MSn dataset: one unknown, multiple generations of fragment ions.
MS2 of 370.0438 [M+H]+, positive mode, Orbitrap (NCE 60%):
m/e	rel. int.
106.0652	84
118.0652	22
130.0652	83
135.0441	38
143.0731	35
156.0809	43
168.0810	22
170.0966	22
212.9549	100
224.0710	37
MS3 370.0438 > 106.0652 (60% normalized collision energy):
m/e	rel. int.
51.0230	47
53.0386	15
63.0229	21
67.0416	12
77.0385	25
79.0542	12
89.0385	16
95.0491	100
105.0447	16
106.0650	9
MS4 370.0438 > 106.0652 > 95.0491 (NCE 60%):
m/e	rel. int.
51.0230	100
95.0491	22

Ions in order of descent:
C19H17BrNO2+ -(C12H9BrO2)-> C7H8N+
Question: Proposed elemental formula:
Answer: C19H16BrNO2
Question: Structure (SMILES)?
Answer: Brc1cc2c(cc1C1Nc3ccccc3C3C=CCC31)OCO2
